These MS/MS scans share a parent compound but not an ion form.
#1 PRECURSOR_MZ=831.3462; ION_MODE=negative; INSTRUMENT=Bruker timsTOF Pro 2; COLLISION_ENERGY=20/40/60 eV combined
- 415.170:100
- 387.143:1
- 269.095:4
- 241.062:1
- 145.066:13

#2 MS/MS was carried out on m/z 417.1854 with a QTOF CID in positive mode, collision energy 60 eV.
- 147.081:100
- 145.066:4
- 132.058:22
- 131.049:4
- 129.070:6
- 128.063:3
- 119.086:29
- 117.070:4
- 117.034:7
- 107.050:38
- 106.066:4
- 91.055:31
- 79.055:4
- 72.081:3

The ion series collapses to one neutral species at 416.1767 from 831.3462 as [2M-H]-; 416.1781 from 417.1854 as [M+H]+.
Formula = C22H28N2O4S
Fragments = from the [2M-H]- precursor, 415.170 C22H27N2O4S-; 269.095 C12H17N2O3S-; 145.066 C10H9O-
Smiles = c12cccc(O)c1CCCC2NC(=O)c1ccc(C)c(S(=O)(=O)N(CC)CC)c1
